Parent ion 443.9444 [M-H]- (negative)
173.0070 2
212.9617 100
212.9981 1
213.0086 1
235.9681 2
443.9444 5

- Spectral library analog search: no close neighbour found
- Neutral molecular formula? C16H10Cl2FN3O3S2
- Substructures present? amide; sulfone; benzene ring; aryl fluoride; aryl chloride
- Suggested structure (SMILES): O=C(Nc1nnc(S(=O)(=O)Cc2ccccc2F)s1)c1ccc(Cl)cc1Cl
- MS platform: Orbitrap ID-X
- CE: NCE 30%
